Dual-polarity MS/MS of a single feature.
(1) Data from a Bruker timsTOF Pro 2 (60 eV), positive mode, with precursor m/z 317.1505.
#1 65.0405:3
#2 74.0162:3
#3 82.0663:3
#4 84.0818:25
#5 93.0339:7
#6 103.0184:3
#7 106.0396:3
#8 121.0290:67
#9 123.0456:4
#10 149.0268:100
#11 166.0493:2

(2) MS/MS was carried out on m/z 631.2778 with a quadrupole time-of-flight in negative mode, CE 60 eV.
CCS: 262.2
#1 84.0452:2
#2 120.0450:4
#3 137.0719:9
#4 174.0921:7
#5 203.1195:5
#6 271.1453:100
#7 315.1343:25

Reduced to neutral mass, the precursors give 316.1432 from 317.1505 as [M+H]+; 316.1425 from 631.2778 as [2M-H]-.
{"formula": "C17H20N2O4", "fragments": "from the [M+H]+ precursor, 123.0456 C7H7O2+, 121.0290 C7H5O2+, 93.0339 C6H5O+, 84.0818 C5H10N+", "smiles": "C1CC1C(=O)N1CCC(NC(=O)c2ccc(C(=O)O)cc2)CC1", "name": "4-[(1-cyclopropanecarbonylpiperidin-4-yl)carbamoyl]benzoic acid"}
